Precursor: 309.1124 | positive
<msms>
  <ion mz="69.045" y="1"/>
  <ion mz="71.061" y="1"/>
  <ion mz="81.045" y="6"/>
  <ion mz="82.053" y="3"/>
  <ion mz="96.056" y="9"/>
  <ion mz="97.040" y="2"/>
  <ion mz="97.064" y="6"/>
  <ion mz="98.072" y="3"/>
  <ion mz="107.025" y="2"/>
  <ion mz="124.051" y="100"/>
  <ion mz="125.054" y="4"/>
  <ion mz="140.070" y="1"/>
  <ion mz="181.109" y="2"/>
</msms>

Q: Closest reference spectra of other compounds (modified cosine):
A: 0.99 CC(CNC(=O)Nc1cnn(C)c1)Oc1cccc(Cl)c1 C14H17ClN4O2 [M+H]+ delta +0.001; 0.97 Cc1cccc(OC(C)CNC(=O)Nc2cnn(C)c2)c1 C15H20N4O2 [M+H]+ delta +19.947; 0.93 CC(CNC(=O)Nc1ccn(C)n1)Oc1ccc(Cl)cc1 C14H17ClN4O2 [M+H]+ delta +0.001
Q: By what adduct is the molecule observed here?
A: [M+H]+
Q: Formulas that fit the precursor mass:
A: C9H20ClF3N4S (+0.6 ppm), C14H17ClN4O2 (+3.6 ppm), C14H25ClOS2 (+5.2 ppm), C13H25O2PS2 (+5.7 ppm); 52 CHNOPSFCl formulas within 10 ppm
Q: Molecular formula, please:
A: C14H17ClN4O2
Q: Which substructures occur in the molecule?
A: urea; benzene ring; pyrazole; aryl chloride
Q: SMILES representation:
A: CC(CNC(=O)Nc1cnn(C)c1)Oc1ccccc1Cl
Q: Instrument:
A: Bruker timsTOF Pro 2
Q: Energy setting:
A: 40 eV
Q: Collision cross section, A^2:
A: 173.4
